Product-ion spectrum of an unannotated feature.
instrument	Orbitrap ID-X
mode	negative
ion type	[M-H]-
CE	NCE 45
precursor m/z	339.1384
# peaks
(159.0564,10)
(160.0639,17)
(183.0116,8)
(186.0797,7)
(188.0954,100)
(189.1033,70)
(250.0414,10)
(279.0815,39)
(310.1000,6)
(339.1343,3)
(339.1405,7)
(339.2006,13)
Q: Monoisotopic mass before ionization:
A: 340.1457
Q: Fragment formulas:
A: 310.1000 C14H18N2O4S-; 279.0815 C13H15N2O3S-; 250.0414 C11H10N2O3S-; 189.1033 C11H13N2O-; 188.0954 C11H12N2O-; 183.0116 C8H7O3S-; 160.0639 C9H8N2O-; 159.0564 C9H7N2O-
Q: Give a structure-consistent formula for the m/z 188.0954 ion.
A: C11H12N2O-
Q: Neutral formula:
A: C16H24N2O4S
Q: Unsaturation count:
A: 6
Q: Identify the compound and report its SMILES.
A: CCN1C(=O)CCc2cc(NS(=O)(=O)CCOC(C)C)ccc21
